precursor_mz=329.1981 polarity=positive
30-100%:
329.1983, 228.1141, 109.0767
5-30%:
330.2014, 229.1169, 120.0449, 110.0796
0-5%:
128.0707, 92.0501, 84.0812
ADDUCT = [M+H]+
NEUTRAL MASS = 328.1899
CANDIDATE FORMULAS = C18H24N4O2 (+2.7 ppm), C13H30FN2O4P (-5.8 ppm), C23H24N2 (-9.5 ppm); 29 CHNOPSFCl formulas within 10 ppm
FORMULA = C18H24N4O2
FRAGMENTS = 228.1141 C13H14N3O+; 120.0449 C7H6NO+; 109.0767 C6H9N2+
GROUPS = amide; alcohol; aniline nitrogen; benzene ring; piperidine; pyrazole
SMILES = Cc1c(CNc2ccc(C(=O)N3CCC(O)CC3)cc2)cnn1C
INSTRUMENT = Bruker timsTOF Pro 2
COLLISION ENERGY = 20/40/60 eV combined
CCS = 190.2
